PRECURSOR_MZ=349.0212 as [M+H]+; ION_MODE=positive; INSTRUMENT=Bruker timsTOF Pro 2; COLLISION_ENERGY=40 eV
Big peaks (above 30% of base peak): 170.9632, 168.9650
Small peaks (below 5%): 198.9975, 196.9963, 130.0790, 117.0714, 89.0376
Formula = C12H17BrN2O3S
Smiles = CNS(=O)(=O)CC(=O)NC(C)Cc1ccccc1Br
